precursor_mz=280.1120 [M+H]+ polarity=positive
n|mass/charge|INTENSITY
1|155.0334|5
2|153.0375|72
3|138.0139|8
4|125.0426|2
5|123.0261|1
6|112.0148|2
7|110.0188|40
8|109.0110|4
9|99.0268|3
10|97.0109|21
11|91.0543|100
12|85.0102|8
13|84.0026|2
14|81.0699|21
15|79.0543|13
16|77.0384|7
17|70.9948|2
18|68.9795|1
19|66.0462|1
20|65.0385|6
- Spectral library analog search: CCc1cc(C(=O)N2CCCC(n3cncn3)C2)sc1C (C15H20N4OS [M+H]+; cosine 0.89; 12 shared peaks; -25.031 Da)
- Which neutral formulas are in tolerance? C13H17N3O2S (+2.1 ppm), C12H22ClNO2S (-4.5 ppm), C10H15F2N3O4 (+6.0 ppm); 23 CHNOPSFCl formulas within 10 ppm
- Chemical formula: C13H17N3O2S
- Parent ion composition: C13H18N3O2S+
- Which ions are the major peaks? 153.0375 C8H9OS+, 110.0188 C6H6S+, 109.0110 C6H5S+, 97.0109 C5H5S+
- Top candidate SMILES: CCc1cc(C(=O)NCCc2nc(C)no2)sc1C
- Which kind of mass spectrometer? Bruker timsTOF Pro 2
- Which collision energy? 60 eV
- CCS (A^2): 165.9
